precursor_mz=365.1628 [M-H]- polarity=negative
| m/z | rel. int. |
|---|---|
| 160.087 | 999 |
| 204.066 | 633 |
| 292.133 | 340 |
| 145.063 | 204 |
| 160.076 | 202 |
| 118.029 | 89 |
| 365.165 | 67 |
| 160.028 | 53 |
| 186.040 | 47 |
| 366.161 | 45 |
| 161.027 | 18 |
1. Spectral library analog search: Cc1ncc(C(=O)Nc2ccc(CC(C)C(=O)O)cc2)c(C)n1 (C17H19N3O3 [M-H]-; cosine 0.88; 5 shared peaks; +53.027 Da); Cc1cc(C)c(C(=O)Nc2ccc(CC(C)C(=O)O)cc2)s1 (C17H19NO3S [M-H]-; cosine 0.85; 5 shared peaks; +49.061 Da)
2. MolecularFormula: C20H22N4O3
3. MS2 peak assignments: 204.066 C11H10NO3-, 160.087 C9H10N3-, 160.076 C10H10NO-, 118.029 C7H4NO-
4. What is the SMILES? Cc1cc(C(=O)Nc2ccc(CC(C)C(=O)O)cc2)c2c(C)nn(C)c2n1
5. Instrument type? Bruker timsTOF Pro 2
6. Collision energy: 40 eV
7. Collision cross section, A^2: 217.0
